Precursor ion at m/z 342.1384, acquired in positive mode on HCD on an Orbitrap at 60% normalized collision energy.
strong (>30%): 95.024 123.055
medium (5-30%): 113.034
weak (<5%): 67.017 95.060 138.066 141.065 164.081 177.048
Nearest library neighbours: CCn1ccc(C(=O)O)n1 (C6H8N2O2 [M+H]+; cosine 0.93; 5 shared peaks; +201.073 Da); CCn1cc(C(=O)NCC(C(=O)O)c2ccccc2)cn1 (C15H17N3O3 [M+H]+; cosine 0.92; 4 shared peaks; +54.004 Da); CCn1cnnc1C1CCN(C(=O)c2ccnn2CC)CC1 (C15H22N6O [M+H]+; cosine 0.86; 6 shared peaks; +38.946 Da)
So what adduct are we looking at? [M+H]+
Deduce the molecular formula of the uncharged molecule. C17H19N5OS
Give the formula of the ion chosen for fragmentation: C17H20N5OS+
Functional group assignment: amide; benzene ring; piperazine; pyrazole; thiazole
Suggested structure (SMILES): CCn1nccc1C(=O)N1CCN(c2nc3ccccc3s2)CC1
